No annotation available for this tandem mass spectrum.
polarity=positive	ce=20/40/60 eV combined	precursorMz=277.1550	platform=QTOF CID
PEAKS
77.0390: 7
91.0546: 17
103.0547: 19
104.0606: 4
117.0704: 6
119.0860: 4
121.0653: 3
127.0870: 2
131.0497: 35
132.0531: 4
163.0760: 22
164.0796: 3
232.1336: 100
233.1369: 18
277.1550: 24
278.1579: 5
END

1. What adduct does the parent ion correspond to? [M+H]+
2. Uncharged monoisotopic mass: 276.1474
3. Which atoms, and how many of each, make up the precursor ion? C15H21N2O3+
4. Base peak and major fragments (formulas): 232.1336 C14H18NO2+, 163.0760 C10H11O2+, 131.0497 C9H7O+, 119.0860 C9H11+, 117.0704 C9H9+, 103.0547 C8H7+, 91.0546 C7H7+, 77.0390 C6H5+
5. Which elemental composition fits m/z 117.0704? C9H9+
6. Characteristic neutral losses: CH3NO (formamide (or NH3 + CO)) to 232.1336
7. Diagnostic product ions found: 91.0546 = benzyl/tropylium, 77.0390 = phenyl
8. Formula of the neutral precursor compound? C15H20N2O3
9. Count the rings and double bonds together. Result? 7
10. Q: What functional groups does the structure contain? ester; amide; methoxy; tertiary amine; benzene ring; pyrrolidine
11. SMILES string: COC(=O)c1ccc(CCN2CCCC2C(N)=O)cc1
